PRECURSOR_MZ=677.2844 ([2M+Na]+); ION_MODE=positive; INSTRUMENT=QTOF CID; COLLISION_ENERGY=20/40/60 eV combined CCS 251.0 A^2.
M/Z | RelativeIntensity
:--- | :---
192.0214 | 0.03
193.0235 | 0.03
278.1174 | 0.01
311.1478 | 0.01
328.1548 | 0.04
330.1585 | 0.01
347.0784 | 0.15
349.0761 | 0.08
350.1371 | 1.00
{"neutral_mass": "327.1471", "formula": "C19H21NO4", "fragments": "350.1371 C19H21NNaO4+", "smiles": "CCOc1ccc(CC(=O)NCC(C(=O)O)c2ccccc2)cc1"}
